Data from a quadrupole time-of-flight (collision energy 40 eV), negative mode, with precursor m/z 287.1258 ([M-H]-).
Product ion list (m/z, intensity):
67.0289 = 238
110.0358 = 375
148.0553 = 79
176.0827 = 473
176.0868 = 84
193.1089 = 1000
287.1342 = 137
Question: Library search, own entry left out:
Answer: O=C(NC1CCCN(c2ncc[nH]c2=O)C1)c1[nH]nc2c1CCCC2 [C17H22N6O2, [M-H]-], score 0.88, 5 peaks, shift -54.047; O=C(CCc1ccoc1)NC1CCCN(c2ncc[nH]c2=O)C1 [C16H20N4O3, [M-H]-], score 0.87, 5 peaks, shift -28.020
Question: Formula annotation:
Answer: C13H16N6O2
Question: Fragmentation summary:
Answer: 193.1089 C9H13N4O-; 176.0827 C9H10N3O-; 110.0358 C4H4N3O-
Question: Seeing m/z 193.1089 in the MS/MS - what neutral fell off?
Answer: C4H2N2O
Question: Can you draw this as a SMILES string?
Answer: O=C(NC1CCCN(c2ncc[nH]c2=O)C1)c1cc[nH]n1
